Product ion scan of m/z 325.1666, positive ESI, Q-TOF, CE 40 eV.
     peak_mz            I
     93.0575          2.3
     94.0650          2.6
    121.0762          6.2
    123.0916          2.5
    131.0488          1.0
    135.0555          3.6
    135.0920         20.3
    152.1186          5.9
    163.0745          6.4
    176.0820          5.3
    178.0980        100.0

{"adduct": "[M+H]+", "neutral_mass": "324.1586", "precursor_ion": "C18H21N4O2+", "fragments": "178.0980 C9H12N3O+, 176.0820 C9H10N3O+, 152.1186 C8H14N3+, 135.0920 C8H11N2+, 135.0555 C7H7N2O+, 121.0762 C7H9N2+", "formula": "C18H20N4O2", "rdbe": "11", "groups": "urea, benzene ring, pyridine, furan", "smiles": "CN(C)c1ccc(CNC(=O)NCc2cc3ccccc3o2)cn1", "name": "3-[(1-benzofuran-2-yl)methyl]-1-{[6-(dimethylamino)pyridin-3-yl]methyl}urea"}
